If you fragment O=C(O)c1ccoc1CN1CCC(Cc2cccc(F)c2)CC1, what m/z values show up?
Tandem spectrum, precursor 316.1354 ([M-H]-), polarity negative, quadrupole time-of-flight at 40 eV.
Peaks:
strong (>30%): 79.0198
medium (5-30%): 109.0459 [C7H6F-] 135.0614 [C9H8F-] 272.1469 [C17H19FNO-]
weak (<5%): 81.0351 [C5H5O-]
Ion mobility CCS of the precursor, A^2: 182.6
